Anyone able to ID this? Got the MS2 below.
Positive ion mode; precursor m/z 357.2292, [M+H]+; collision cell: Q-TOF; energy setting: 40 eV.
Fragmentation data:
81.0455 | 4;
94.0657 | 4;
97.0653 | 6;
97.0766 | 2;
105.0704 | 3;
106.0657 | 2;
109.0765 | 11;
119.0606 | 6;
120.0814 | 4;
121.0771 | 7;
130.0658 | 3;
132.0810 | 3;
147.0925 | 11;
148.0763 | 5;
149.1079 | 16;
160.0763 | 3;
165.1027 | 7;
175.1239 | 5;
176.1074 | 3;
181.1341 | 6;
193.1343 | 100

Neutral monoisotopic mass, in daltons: 356.2212. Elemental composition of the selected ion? C20H29N4O2+. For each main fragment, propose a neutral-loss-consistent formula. 193.1343 C11H17N2O+, 149.1079 C9H13N2+, 109.0765 C6H9N2+. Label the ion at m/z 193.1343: C11H17N2O+. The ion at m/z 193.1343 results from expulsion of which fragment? C9H12N2O. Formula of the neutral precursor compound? C20H28N4O2. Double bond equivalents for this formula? 9. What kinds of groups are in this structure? amide; secondary amine; benzene ring; pyrazole. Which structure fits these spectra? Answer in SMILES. c1(C(N)=O)cccc(CCNCC2CCCOC2c2ccnn2CC)c1.
